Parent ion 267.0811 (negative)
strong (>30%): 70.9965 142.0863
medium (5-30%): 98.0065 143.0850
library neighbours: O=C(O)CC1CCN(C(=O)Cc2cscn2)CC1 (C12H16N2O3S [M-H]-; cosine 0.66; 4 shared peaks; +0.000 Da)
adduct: [M-H]-
candidate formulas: C12H16N2O3S (+0.8 ppm), C10H18F2N2S2 (+1.6 ppm), C8H15F2N4O2P (-6.3 ppm), C12H13FN2O4 (+9.1 ppm); 30 CHNOPSFCl formulas within 10 ppm
formula: C12H16N2O3S
groups: carboxylic acid, amide, piperidine, thiazole
smiles: O=C(O)CC1CCCCN1C(=O)Cc1cscn1
instrument: Bruker timsTOF Pro 2
collision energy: 60 eV
ccs: 162.5
